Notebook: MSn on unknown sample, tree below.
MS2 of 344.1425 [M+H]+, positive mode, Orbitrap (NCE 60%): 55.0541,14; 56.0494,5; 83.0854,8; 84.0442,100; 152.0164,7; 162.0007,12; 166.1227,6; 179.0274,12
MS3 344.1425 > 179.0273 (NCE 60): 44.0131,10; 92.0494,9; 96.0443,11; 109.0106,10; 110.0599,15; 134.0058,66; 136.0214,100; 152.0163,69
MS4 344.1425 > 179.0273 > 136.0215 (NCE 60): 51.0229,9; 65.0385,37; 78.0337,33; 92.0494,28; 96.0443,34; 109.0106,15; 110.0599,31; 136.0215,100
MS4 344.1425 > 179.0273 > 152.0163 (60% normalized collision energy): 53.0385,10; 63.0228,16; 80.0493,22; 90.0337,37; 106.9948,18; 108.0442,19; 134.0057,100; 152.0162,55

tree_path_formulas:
C18H22N3O2S+ -(C10H15NO)-> C8H7N2OS+ -(CHNO)-> C7H6NS+
C18H22N3O2S+ -(C10H15NO)-> C8H7N2OS+ -(CHN)-> C7H6NOS+
1. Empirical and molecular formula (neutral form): C18H21N3O2S
2. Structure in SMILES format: O=C(NC1CC(=O)N(C2CCCCC2)C1)c1cnc2ccsc2c1
